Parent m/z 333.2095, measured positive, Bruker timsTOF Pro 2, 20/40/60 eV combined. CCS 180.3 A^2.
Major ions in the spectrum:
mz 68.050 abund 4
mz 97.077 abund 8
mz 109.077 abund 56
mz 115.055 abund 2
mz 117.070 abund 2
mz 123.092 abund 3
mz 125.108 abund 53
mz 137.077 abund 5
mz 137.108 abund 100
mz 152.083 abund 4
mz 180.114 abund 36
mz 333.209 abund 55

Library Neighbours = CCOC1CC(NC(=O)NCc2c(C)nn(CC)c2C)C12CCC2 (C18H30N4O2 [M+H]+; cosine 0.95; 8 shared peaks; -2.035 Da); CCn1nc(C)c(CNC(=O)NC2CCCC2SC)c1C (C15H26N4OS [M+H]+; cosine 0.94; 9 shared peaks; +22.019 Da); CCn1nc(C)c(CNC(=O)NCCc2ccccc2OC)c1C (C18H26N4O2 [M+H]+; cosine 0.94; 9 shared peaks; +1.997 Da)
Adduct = [M+H]+
Candidate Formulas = C10H27ClF2N8 (+2.1 ppm), C18H25FN4O (+3.0 ppm), C21H24N4 (+6.4 ppm); 21 CHNOPSFCl formulas within 10 ppm
Formula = C18H25FN4O
Fragments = 180.114 C9H14N3O+, 125.108 C7H13N2+, 109.077 C6H9N2+
Smiles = n1c(C)c(CNC(=O)NC(C)c2ccc(F)c(C)c2)c(C)n1CC
Name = 3-[(1-ethyl-3,5-dimethyl-1H-pyrazol-4-yl)methyl]-1-[(1R)-1-(4-fluoro-3-methylphenyl)ethyl]urea
